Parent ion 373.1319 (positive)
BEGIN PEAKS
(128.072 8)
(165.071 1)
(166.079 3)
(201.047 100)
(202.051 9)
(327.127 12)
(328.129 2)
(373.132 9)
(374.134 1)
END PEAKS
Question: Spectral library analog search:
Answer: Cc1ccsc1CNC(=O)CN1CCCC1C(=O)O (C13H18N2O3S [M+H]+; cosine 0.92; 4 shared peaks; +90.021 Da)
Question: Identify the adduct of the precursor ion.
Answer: [M+H]+
Question: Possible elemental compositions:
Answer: C13H20F4N4O2S (+0.8 ppm), C20H21ClN2O3 (+1.5 ppm), C13H24O12 (-5.8 ppm), C7H21Cl2F3N10 (-9.0 ppm), C25H21ClO (-9.3 ppm); 114 CHNOPSFCl formulas within 10 ppm
Question: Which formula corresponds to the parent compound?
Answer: C20H21ClN2O3
Question: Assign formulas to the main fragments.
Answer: 327.127 C19H20ClN2O+; 201.047 C13H10Cl+; 128.072 C6H10NO2+
Question: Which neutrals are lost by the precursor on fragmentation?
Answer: CH2O2 (formic acid (or H2O + CO)) to 327.127
Question: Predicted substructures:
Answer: carboxylic acid; amide; tertiary amine; benzene ring; pyrrolidine; aryl chloride
Question: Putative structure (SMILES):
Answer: O=C(CN1CCCC1C(=O)O)NC(c1ccccc1)c1cccc(Cl)c1
Question: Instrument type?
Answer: Bruker timsTOF Pro 2
Question: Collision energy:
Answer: 20 eV
Question: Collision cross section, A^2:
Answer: 195.3
